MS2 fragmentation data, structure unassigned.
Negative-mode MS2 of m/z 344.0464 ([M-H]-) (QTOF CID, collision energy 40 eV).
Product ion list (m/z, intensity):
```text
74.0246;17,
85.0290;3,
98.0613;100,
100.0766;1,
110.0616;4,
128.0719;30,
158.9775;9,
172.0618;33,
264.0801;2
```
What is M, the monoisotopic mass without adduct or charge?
345.0535
Determine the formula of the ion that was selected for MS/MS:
C15H16Cl2NO4-
Annotate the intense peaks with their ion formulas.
172.0618 C7H10NO4-, 158.9775 C7H5Cl2-, 128.0719 C6H10NO2-, 110.0616 C6H8NO-, 98.0613 C5H8NO-, 85.0290 C4H5O2-, 74.0246 C2H4NO2-
Structurally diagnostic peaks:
74.0246 = glycinate
Anyone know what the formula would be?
C15H17Cl2NO4
Ring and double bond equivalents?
7
Can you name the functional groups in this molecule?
carboxylic acid; amide; benzene ring; aryl chloride
Suggested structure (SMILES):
O=C(O)CN(CCc1ccc(Cl)cc1Cl)C(=O)C1CCOC1
Putative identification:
2-{N-[2-(2,4-dichlorophenyl)ethyl]-1-(oxolan-3-yl)formamido}acetic acid
